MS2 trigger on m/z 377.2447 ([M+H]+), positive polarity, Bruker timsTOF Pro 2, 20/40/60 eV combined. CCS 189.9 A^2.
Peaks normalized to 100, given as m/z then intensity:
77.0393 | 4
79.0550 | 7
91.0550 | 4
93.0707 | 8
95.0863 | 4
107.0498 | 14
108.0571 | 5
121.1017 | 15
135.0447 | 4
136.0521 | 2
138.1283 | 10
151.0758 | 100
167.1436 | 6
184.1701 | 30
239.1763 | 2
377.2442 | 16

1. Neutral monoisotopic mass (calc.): 376.2362
2. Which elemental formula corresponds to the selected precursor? C21H33N2O4+
3. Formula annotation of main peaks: 184.1701 C11H22NO+, 151.0758 C9H11O2+, 121.1017 C9H13+
4. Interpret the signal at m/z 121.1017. C9H13+
5. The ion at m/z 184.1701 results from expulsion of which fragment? C10H11NO3
6. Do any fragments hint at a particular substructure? 107.0498 = hydroxybenzyl, 91.0550 = benzyl/tropylium, 77.0393 = phenyl
7. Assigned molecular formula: C21H32N2O4
8. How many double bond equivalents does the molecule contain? 7
9. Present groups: methoxy; urea; benzene ring
10. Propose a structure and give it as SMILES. CCOC1CC(NC(=O)NCc2ccc(OC)c(OC)c2)C12CCCCC2
11. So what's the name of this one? 1-[(3,4-dimethoxyphenyl)methyl]-3-{3-ethoxyspiro[3.5]nonan-1-yl}urea
